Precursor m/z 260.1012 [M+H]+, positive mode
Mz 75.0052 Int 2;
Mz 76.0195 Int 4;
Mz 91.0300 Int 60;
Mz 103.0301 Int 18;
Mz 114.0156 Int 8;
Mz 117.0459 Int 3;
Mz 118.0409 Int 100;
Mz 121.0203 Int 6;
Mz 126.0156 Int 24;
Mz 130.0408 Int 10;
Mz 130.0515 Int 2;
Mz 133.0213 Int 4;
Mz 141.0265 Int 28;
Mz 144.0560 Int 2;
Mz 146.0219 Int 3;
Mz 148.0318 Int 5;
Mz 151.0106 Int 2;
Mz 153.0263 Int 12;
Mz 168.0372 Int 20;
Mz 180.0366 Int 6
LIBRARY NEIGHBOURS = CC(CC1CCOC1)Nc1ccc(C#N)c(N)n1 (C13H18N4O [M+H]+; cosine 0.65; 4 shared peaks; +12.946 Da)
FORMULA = C11H12F3N3O
SMILES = FC(F)(F)c1ccc(C#N)c(NC(CC)CO)n1
INSTRUMENT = Bruker timsTOF Pro 2
COLLISION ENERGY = 60 eV
CCS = 150.7
